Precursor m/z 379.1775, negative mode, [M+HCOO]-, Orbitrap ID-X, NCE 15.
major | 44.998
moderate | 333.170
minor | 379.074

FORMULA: C20H22N4O
PRECURSOR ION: C21H23N4O3-
SMILES: N#Cc1ccc(CCC(=O)NCC2CCCN2c2ccccn2)cc1
